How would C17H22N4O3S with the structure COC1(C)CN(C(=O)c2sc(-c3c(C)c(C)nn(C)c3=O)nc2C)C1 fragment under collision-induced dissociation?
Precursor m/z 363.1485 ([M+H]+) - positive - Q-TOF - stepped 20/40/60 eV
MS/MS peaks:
# strong
164.0826, 262.0656 [C12H12N3O2S+], 363.1504 [C17H23N4O3S+]
# medium
234.0702 [C11H12N3OS+], 291.0921 [C13H15N4O2S+]
CCS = 188.5
